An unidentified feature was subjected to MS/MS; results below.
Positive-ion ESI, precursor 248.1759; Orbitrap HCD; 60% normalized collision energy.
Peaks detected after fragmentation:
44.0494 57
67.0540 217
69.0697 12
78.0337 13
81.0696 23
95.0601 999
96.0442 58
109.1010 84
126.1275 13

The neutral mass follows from [M+H]+ as 248.1759 - 1.0073 = 247.1686 Da.
At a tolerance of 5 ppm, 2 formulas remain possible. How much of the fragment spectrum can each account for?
C14H21N3O +0.7 ppm, 100%
C11H22FN3O2 -4.0 ppm, 27%
C14H21N3O is favoured by the fragmentation data (+0.7 ppm; RDBE 6).
Key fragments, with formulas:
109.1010 C8H13+, loss of C6H9N3O
96.0442 C5H6NO+, loss of C9H16N2
95.0601 C5H7N2+, loss of C9H15NO
67.0540 C5H7+, loss of C9H15N3O
44.0494 C2H6N+, loss of C12H16N2O
Fragments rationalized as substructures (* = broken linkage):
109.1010 *C1CCC(C(*)C)CC1
95.0601 *Nc1ccncc1
Final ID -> CC(N)C1CCC(C(=O)Nc2ccncc2)CC1 | C14H21N3O
